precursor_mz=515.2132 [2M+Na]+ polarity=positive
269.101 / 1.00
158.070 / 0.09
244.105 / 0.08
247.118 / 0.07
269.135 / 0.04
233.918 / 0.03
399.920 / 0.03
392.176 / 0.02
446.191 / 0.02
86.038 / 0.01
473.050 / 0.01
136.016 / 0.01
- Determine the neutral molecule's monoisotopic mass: 246.1117
- So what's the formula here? C12H14N4O2
- Give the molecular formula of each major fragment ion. 269.101 C12H14N4NaO2+; 158.070 C7H9N3Na+
- Enter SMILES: O=C(NCC#CCO)Nc1ccc(C2CC2)nn1
- MS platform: Bruker timsTOF Pro 2
- Energy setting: 20/40/60 eV combined
- Collision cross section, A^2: 240.5
